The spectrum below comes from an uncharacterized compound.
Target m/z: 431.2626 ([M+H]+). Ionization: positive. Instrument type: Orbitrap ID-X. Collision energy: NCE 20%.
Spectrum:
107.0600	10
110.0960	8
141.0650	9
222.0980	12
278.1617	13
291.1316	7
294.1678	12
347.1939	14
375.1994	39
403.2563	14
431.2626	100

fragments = 375.1994 C15H23N10O2+, 294.1678 C12H20N7O2+, 107.0600 C6H7N2+
formula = C19H30N10O2
rdbe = 10
smiles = CC(C)(C)n1cc(CN(Cc2cn(CC(=O)O)nn2)Cc2cn(C(C)(C)C)nn2)nn1
name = BTTAA
